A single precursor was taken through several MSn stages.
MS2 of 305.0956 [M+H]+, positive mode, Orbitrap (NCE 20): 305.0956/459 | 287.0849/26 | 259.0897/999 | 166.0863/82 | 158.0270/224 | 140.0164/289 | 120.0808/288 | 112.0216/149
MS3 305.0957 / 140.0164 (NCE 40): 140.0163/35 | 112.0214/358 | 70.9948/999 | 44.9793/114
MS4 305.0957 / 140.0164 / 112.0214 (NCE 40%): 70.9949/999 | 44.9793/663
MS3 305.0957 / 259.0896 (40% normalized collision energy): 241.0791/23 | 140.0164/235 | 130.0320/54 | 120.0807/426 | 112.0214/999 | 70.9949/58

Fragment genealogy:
C15H17N2O3S+, minus C9H11NO2 gives C6H6NOS+, minus CO gives C5H6NS+
C15H17N2O3S+, minus CH2O2 gives C14H15N2OS+
FORMULA: C15H16N2O3S
SMILES: Cc1nc(CC(=O)NC(Cc2ccccc2)C(=O)O)cs1
NAME: EiM08-15093
